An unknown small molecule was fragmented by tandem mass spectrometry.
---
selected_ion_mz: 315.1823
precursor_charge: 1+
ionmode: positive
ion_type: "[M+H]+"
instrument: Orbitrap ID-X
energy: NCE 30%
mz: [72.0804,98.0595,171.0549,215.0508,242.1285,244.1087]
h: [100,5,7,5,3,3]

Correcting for [M+H]+, the parent compound comes out at 315.1823 - 1.0073 = 314.1750 Da.
Formula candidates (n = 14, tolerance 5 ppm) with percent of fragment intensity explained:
C10H22N10S +0.2 ppm, 88%
C17H22N4O2 +2.4 ppm, 96%
C9H26N6O4S +4.5 ppm, 92%
With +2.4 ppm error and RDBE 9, C17H22N4O2 fits the fragments better than the alternatives.
Fragment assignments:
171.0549 C10H7N2O+, loss of C7H16N2O
72.0804 C4H10N+, loss of C13H13N3O2
Each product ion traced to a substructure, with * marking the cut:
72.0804 *N1CCCC1
Structure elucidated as CN(C)C(=O)Cn1ccc2cc(NC(=O)N3CCCC3)ccc21; its formula is C17H22N4O2.
